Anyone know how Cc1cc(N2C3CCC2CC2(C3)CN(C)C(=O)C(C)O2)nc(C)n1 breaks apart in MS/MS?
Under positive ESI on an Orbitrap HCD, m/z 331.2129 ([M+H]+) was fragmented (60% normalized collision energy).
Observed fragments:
over 30%: m/z 124.087 [C6H10N3+]; 331.213 [C18H27N4O2+]
5 to 30%: m/z 105.070 [C8H9+]; 136.112 [C9H14N+]; 150.102 [C8H12N3+]; 190.134 [C11H16N3+]; 231.160 [C13H19N4+]; 232.144 [C13H18N3O+]
up to 5%: m/z 44.050 [C2H6N+]; 79.054 [C6H7+]; 83.060; 94.065 [C6H8N+]; 95.085 [C7H11+]; 108.081 [C7H10N+]; 112.076 [C6H10NO+]; 136.087 [C7H10N3+]; 174.103 [C10H12N3+]; 200.118 [C12H14N3+]; 228.150 [C14H18N3+]; 230.165 [C14H20N3+]
